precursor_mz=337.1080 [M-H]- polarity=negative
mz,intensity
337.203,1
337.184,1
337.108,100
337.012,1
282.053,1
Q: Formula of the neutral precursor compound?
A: C20H18O5
Q: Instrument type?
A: Orbitrap ID-X
Q: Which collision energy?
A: 20% (normalized)
